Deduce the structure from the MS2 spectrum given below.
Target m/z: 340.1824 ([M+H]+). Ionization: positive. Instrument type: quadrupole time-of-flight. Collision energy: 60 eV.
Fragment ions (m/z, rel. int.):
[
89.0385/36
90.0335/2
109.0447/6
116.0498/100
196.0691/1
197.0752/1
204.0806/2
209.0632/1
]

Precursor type [M+H]+; M(neutral) = 340.1824 - 1.0073 = 339.1751 Da.
Accurate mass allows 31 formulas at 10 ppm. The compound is C20H22FN3O (+1.3 ppm, 11 rings plus double bonds).
Identify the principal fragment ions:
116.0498 C8H6N+, loss of C12H17FN2O
109.0447 C7H6F+, loss of C13H17N3O; fluorobenzyl
89.0385 C7H5+, loss of C13H18FN3O
Bond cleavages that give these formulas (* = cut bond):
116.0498 *Cc1cccc(C#N)c1
109.0447 *Cc1cccc(F)c1
We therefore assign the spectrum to CN(C)CCN(Cc1cccc(C#N)c1)C(=O)Cc1cccc(F)c1, a compound of formula C20H22FN3O.
